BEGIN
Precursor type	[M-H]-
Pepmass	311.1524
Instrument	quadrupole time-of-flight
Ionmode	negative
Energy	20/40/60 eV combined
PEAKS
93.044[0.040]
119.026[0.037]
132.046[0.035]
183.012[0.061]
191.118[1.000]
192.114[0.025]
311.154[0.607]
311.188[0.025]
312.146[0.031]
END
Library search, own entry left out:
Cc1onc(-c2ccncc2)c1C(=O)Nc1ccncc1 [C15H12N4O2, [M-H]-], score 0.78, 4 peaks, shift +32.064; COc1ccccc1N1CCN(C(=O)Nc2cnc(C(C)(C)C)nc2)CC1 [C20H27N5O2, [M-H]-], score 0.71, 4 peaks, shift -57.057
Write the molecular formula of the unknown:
C17H20N4O2
Which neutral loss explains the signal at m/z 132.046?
C9H13N3O
Deduced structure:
COc1ccccc1N1CCN(C(=O)Nc2cccnc2)CC1
